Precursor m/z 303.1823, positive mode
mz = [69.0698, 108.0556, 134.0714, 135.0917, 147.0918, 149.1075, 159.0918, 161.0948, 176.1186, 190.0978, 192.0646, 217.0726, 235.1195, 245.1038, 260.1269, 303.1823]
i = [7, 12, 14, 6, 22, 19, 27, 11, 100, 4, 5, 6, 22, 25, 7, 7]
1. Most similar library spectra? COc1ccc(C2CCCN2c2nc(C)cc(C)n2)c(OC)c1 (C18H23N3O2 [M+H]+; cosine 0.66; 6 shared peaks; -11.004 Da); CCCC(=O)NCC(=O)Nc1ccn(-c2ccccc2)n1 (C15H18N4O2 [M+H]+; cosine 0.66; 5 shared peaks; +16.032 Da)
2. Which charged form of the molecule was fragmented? [M+H]+
3. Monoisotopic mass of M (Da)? 302.1743
4. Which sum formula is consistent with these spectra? C16H22N4O2
5. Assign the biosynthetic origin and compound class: Alkaloids > Histidine alkaloids > Imidazole alkaloids
6. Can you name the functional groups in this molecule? lactam; piperazine; imidazole
7. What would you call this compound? Aurantiamine
8. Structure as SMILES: C=CC(C)(C)c1[nH]cnc1C=C1NC(=O)C(C(C)C)NC1=O
9. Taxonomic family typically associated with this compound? Trichocomaceae
10. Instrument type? Orbitrap ID-X
11. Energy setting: NCE 45
